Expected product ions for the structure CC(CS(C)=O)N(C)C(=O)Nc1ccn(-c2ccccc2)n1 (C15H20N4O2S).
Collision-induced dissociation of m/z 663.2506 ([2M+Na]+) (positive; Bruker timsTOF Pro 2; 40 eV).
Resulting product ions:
S, >30%: 343.120
M, 5-30%: 158.063, 208.049, 279.122
CCS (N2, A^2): 246.9
